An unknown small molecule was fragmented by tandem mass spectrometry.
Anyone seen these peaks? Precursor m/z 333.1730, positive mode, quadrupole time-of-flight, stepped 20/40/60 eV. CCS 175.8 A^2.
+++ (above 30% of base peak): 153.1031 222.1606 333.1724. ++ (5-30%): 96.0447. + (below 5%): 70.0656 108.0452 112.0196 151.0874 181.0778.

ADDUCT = [M+H]+
FORMULA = C17H21FN4O2
SMILES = CN(C)Cc1cc(OC2CCN(C(=O)c3cc(F)c[nH]3)C2)ccn1
